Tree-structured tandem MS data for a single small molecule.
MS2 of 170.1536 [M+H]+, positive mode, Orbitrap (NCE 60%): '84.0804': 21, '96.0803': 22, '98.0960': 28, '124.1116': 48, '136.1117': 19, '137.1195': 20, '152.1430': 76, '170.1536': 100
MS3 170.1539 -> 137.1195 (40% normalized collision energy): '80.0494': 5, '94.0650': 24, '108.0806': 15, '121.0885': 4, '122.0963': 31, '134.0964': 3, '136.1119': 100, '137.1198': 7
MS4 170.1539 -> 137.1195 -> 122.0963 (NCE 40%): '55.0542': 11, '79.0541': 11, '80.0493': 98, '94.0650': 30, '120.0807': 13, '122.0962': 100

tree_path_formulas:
C10H20NO+ -(CH5O)-> C9H15N+ -(CH3)-> C8H12N+
formula	C10H19NO
class	Alkaloids and derivatives / Lupin alkaloids
np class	Alkaloids; Lysine alkaloids
name	Lupinine
smiles	OCC1CCCN2CCCCC12
